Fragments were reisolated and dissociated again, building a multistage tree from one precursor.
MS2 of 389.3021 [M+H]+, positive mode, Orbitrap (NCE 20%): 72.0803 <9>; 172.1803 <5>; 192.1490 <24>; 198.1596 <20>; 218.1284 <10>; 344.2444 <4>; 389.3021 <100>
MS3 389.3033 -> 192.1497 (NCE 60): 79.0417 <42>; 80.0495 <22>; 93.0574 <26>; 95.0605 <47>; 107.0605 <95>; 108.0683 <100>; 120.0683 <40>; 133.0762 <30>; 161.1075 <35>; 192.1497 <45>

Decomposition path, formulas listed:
C21H37N6O+ -(C10H19N3O)-> C11H18N3+
1. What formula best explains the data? C21H36N6O
2. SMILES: CN(C)CCN1CCC(NC(=O)NCC2CCN(c3ccncc3)CC2)CC1
